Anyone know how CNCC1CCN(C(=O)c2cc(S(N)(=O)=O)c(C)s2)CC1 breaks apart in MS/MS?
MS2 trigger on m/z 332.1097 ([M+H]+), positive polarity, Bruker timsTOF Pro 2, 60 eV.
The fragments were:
below 5%: 82.995 / 96.003 [C5H4S+] / 108.976 / 110.991 / 112.952 [C4HS2+] / 113.960 [C4H2S2+] / 129.955 / 130.962 [C4H3OS2+] / 138.986. 5-30%: 68.980 / 122.992 [C6H3OS+] / 157.950 / 158.957 [C5H3O2S2+] / 186.953 [C6H3O3S2+] / 203.979 [C6H6NO3S2+]. above 30% of base peak: 94.995 [C5H3S+].
CCS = 194.6
